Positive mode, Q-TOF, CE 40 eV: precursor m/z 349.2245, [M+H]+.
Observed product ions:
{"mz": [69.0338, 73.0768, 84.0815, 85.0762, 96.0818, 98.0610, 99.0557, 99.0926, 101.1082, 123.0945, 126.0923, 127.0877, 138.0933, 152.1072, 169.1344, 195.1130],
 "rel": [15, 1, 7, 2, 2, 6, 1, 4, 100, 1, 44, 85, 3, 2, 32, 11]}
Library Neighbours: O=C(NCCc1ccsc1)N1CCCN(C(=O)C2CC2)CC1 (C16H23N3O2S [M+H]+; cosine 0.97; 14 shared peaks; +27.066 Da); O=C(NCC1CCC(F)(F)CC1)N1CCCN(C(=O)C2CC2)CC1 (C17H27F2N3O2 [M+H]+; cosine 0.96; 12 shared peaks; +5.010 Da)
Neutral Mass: 348.2161
Formula: C18H28N4O3
Fragments: 169.1344 C9H17N2O+, 127.0877 C6H11N2O+, 126.0923 C7H12NO+, 101.1082 C5H13N2+, 69.0338 C4H5O+
Smiles: N1(C(=O)C2CC2)CCCN(C(=O)NCC(C)c2c(C)noc2C)CC1
Name: 4-cyclopropanecarbonyl-N-[2-(3,5-dimethyl-1,2-oxazol-4-yl)propyl]-1,4-diazepane-1-carboxamide
